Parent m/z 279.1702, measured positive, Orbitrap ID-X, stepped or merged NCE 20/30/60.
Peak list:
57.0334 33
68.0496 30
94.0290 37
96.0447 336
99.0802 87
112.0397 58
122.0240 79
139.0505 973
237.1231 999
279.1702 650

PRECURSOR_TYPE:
[M+H]+
Precursor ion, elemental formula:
C15H23N2O3+
Can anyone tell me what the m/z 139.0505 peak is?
C6H7N2O2+
From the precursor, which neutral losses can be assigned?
C3H6 (propene) to 237.1231
Deduce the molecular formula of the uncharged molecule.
C15H22N2O3
2D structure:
CC(C)Oc1cncc(C(=O)NC2(C)CCCOC2)c1
